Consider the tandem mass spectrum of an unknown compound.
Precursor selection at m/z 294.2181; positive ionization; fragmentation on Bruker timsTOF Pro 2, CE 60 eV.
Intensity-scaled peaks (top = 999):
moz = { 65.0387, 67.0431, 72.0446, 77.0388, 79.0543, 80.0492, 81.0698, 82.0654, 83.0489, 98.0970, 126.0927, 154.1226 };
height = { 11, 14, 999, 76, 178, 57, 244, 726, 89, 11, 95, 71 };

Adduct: [M+H]+
Fragments: 126.0927 C7H12NO+; 82.0654 C5H8N+; 81.0698 C6H9+; 79.0543 C6H7+; 72.0446 C3H6NO+
Formula: C16H27N3O2
Smiles: CN(C)C(=O)CC1CCN(C(=O)NC2C=CCCC2)CC1
